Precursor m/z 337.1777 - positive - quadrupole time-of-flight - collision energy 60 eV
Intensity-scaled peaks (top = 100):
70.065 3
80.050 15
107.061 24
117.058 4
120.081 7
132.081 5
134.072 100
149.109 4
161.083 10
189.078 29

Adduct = [M+H]+
Formula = C18H20N6O
Name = 2-{5,7-dimethyl-[1,2,4]triazolo[1,5-a]pyrimidin-2-yl}-1-[2-(pyridin-2-yl)pyrrolidin-1-yl]ethan-1-one
Smiles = Cc1cc(C)n2nc(CC(=O)N3CCCC3c3ccccn3)nc2n1
